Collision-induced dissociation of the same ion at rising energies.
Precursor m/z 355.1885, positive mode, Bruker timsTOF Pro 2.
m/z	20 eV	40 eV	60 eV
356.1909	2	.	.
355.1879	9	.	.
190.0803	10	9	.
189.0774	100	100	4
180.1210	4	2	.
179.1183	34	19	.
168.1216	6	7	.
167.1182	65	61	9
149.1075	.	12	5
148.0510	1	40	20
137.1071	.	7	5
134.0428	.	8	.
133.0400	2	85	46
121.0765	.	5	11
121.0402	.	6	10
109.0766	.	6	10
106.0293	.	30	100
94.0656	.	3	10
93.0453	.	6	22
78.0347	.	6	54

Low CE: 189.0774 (C9H9N4O+) most intense. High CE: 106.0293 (C6H4NO+) most intense.
Which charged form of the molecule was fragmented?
[M+H]+
Predicted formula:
C18H22N6O2
SMILES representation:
n1cc(C2OCCC2CNc2ncccc2-c2nc(C)no2)cn1CC
Proposed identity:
N-{[(2S,3R)-2-(1-ethyl-1H-pyrazol-4-yl)oxolan-3-yl]methyl}-3-(3-methyl-1,2,4-oxadiazol-5-yl)pyridin-2-amine
